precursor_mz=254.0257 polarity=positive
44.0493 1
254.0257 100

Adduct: [M+H]+
Formula: C9H8ClN5S
Class: Organoheterocyclic compounds / Benzothiadiazoles
Smiles: Clc1ccc2nsnc2c1NC1=NCCN1
Name: tizanidine
Instrument: Orbitrap ID-X
Collision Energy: NCE 20
